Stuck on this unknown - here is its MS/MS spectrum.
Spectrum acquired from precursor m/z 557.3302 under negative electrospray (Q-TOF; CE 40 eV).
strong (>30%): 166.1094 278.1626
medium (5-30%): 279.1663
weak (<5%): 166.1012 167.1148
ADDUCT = [2M-H]-
PRECURSOR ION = C26H41N10O4-
FORMULA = C13H21N5O2
SMILES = [nH]1nnc(CC2CCCCN2C(=O)CC2CCCO2)n1
